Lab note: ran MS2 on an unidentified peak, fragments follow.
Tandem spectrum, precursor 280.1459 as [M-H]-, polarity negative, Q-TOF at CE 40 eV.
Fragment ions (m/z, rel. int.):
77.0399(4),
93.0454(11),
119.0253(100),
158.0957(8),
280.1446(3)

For [M-H]- the neutral molecule weighs 280.1459 + 1.0073 = 281.1532.
Mass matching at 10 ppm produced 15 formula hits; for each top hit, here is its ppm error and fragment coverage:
C17H19N3O +1.3 ppm, 100%
C14H20FN3O2 -2.8 ppm, 100%
C15H24NO2P -4.6 ppm, 100%
C10H16FN9 +6.8 ppm, 100%
C17H19N3O or C10H16FN9? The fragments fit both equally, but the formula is C17H19N3O (+1.3 ppm, RDBE 10).
My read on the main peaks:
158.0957 C11H12N-, loss of C6H6N2O
119.0253 C6H3N2O-, loss of C11H15N
93.0454 C5H5N2-, loss of C12H13NO
77.0399 C6H5-, loss of C11H13N3O
Verdict: O=C(Nc1cccnc1)N1CCC(c2ccccc2)CC1 (formula C17H19N3O).
Isomers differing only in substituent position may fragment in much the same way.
